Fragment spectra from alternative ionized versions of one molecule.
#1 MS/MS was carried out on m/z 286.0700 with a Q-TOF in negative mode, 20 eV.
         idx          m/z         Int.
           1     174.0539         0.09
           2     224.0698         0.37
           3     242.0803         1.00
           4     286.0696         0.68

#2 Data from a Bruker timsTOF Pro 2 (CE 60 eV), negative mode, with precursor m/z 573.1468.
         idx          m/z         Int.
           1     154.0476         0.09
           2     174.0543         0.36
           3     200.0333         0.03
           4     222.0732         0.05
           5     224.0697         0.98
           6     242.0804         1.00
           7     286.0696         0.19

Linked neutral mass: 287.0773 from 286.0700 as [M-H]-, 287.0770 from 573.1468 as [2M-H]-
formula: C13H12F3NO3
fragments: from the [2M-H]- precursor, 286.0696 C13H11F3NO3-; 242.0804 C12H11F3NO-; 224.0697 C12H9F3N-; 222.0732 C12H10F2NO-; 154.0476 C8H6F2N-
smiles: Cc1c(NC(=O)C2CC2C(=O)O)cccc1C(F)(F)F
